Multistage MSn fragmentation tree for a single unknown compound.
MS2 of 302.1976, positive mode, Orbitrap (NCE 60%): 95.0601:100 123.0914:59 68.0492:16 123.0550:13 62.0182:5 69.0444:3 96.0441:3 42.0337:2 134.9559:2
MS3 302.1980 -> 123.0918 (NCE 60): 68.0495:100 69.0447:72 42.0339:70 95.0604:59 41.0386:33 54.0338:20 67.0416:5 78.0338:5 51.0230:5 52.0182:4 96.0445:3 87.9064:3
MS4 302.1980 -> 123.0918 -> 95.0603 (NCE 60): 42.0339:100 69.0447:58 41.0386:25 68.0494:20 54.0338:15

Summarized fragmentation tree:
C16H24N5O+ -(C9H13N3O)-> C7H11N2+ -(C2H4)-> C5H7N2+
Adduct	[M+H]+
Formula	C16H23N5O
Smiles	CCOc1ncnc2c1CN(CCc1cnn(CC)c1)CC2
